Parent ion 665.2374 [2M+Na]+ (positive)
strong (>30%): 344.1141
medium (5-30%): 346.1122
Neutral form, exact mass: 321.1244. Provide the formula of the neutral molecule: C16H20ClN3O2. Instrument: Bruker timsTOF Pro 2. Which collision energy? stepped 20/40/60 eV. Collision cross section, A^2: 250.2.
